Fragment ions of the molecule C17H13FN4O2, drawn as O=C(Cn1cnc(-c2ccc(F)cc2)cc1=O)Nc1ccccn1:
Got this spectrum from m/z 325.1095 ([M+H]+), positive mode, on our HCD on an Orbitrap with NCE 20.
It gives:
231.0562/100 [C12H8FN2O2+] 95.0596/71 325.1091/11 [C17H14FN4O2+] 135.0545/8 221.0719/4.
